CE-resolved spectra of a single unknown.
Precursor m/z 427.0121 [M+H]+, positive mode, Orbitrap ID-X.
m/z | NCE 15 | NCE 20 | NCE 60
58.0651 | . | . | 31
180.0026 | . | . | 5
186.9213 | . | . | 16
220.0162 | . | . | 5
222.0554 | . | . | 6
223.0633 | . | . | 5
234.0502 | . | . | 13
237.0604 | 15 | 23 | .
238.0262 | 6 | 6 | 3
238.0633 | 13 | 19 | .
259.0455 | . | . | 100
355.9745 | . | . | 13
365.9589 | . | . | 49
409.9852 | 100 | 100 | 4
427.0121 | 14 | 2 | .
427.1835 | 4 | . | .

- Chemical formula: C20H15BrN2O2S
- Structure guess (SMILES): NCCN1C(=O)c2cccc3c(Sc4ccc(Br)cc4)ccc(c23)C1=O
- Name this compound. MCL-1/BCL-2-IN-2
